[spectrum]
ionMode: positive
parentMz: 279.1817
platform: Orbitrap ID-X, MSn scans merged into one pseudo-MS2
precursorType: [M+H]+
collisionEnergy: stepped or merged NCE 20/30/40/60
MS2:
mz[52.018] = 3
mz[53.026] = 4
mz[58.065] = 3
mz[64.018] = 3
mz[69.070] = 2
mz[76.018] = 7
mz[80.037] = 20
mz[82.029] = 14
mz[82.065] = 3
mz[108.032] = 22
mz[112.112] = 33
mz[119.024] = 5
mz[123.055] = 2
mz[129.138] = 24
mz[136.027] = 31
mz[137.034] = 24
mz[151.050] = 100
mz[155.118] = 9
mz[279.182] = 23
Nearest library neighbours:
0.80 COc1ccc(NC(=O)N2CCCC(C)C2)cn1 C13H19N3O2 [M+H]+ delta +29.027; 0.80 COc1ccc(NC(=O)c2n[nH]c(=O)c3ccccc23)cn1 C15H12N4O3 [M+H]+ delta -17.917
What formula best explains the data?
C14H22N4O2
Structure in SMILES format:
COc1ccc(NC(=O)NCC2CCN(C)CC2)cn1
